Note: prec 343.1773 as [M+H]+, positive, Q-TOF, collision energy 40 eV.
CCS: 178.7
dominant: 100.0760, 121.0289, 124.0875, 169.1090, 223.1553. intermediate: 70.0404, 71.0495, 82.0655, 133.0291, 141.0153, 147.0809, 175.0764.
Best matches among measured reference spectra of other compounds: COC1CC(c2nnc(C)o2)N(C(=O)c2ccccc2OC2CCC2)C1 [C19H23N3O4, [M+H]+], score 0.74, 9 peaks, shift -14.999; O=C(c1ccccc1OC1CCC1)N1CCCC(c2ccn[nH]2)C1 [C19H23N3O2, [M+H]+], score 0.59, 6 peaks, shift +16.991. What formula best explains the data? C18H22N4O3. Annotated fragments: 169.1090 C7H13N4O+; 124.0875 C6H10N3+; 121.0289 C7H5O2+; 100.0760 C5H10NO+; 82.0655 C5H8N+. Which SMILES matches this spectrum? O=C(c1ccccc1OCC1CC1)N1CCC(O)(Cn2ccnn2)C1.
